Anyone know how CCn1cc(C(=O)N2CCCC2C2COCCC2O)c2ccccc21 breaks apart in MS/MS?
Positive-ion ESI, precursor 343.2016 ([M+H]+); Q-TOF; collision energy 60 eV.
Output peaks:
S (above 30% of base peak): [116.0498, 144.0448, 172.0762]
M (5-30%): [89.0387, 129.0576, 143.0734, 144.0814, 157.0526]
W (below 5%): [117.0701, 127.0545]
CCS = 184.8
